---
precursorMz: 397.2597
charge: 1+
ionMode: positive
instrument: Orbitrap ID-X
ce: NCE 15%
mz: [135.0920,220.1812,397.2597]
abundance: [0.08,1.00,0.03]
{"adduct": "[M+H]+", "formula": "C23H32N4O2", "precursor_ion": "C23H33N4O2+", "fragments": "220.1812 C13H22N3+; 135.0920 C8H11N2+", "rdbe": "10", "groups": "methoxy; urea; benzene ring; pyrazole", "smiles": "c1(C2CC2)cc(CN(C(=O)NCCc2ccc(OC)cc2)C2CCCC2)nn1C"}
